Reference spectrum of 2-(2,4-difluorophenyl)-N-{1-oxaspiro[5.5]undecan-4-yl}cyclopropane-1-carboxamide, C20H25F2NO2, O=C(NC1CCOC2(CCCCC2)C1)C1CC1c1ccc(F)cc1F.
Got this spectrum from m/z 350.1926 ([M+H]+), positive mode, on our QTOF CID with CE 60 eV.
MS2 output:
79.0550 = 26
91.0548 = 23
93.0705 = 28
127.0361 = 61
133.0458 = 87
153.0521 = 86
163.0364 = 100
181.0467 = 25
